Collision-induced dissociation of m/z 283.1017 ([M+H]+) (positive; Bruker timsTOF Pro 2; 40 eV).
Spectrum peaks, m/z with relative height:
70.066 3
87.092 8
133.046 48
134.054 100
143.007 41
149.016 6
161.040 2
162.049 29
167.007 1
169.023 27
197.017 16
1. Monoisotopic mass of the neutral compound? 282.0935
2. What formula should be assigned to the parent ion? C14H17ClFN2O+
3. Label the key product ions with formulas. 197.017 C10H7ClFO+, 169.023 C9H7ClF+, 143.007 C7H5ClF+, 134.054 C9H7F+, 133.046 C9H6F+, 87.092 C4H11N2+
4. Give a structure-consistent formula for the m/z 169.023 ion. C9H7ClF+
5. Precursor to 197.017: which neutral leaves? C4H10N2
6. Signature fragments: 70.066 = pyrrolinium (proline/pyrrolidine immonium)
7. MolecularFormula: C14H16ClFN2O
8. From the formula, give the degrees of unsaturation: 7
9. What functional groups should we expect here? amide, primary amine, benzene ring, pyrrolidine, aryl fluoride, aryl chloride
10. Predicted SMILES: NC1CCN(C(=O)C2CC2c2c(F)cccc2Cl)C1
11. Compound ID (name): 1-[2-(2-chloro-6-fluorophenyl)cyclopropanecarbonyl]pyrrolidin-3-amine
